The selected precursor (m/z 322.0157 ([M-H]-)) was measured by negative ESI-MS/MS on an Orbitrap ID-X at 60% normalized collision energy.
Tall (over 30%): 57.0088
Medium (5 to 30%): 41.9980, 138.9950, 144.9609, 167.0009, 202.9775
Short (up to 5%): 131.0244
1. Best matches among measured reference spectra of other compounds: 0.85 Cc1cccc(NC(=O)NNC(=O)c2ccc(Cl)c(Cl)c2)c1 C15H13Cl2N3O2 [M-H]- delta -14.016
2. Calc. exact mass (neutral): 323.0228
3. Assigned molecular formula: C14H11Cl2N3O2
4. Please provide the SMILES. O=C(NNC(=O)c1ccc(Cl)cc1Cl)Nc1ccccc1
